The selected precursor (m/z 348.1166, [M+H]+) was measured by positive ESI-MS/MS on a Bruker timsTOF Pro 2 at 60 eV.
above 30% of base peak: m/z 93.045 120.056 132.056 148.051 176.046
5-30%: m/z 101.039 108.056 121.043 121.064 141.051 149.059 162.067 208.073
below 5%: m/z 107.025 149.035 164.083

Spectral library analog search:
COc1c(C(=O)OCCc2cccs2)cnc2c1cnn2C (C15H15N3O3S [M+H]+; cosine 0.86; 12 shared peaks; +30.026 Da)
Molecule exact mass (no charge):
347.1081
Formulas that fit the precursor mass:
C10H21ClF2N5O2P (+1.1 ppm), C17H18FN3O2S (-3.0 ppm), C17H15F2N3O3 (+3.4 ppm), C16H17N3O6 (-6.9 ppm), C10H12F3N9O2 (+7.8 ppm); 81 CHNOPSFCl formulas within 10 ppm
What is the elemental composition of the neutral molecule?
C17H15F2N3O3
Which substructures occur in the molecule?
ester, methoxy, benzene ring, pyridine, pyrazole, aryl fluoride
Identify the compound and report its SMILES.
COc1c(C(=O)OCCc2ccc(F)c(F)c2)cnc2c1cnn2C
